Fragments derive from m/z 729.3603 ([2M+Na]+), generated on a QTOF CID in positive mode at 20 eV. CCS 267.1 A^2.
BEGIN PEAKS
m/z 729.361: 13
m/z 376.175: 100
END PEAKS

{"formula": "C19H23N5O2", "fragments": "376.175 C19H23N5NaO2+"}
